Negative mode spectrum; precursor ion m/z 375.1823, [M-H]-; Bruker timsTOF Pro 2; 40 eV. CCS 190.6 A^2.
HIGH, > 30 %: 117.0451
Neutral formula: C22H24N4O2
Predicted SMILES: CCN(C(=O)CCn1cnc2ccccc21)C1CCN(c2ccccc2)C1=O
